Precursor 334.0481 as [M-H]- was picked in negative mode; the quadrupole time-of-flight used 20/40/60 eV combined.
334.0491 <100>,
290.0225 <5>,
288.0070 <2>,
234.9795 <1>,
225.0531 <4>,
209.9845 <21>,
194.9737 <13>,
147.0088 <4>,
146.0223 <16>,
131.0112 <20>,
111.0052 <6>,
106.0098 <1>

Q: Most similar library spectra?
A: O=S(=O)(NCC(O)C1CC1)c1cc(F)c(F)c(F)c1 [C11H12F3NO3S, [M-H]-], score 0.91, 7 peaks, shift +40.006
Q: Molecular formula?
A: C12H12F3N3O3S
Q: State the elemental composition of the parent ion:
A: C12H11F3N3O3S-
Q: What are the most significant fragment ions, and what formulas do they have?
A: 290.0225 C10H7F3N3O2S-; 209.9845 C6H3F3NO2S-; 194.9737 C6H2F3O2S-; 131.0112 C6H2F3-; 111.0052 C6HF2-
Q: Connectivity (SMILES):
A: Cc1cc(NS(=O)(=O)c2cc(F)c(F)c(F)c2)nn1CCO
